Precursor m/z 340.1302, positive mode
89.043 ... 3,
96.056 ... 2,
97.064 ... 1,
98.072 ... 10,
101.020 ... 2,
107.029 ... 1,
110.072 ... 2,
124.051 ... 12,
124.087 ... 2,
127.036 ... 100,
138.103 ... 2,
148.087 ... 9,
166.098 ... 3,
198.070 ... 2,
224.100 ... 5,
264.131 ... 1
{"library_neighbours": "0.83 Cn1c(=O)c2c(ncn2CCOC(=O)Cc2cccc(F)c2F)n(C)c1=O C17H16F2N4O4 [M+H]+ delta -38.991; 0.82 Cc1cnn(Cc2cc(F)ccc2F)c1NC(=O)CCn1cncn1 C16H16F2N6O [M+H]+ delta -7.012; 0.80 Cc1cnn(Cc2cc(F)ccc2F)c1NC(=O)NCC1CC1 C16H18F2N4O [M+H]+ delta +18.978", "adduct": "[M+H]+", "formula": "C16H19F2N3OS", "name": "N-{1-[(2,5-difluorophenyl)methyl]-4-methyl-1H-pyrazol-5-yl}-2-(methylsulfanyl)butanamide", "smiles": "CCC(SC)C(=O)Nc1c(C)cnn1Cc1cc(F)ccc1F", "instrument": "Bruker timsTOF Pro 2", "collision_energy": "40 eV"}
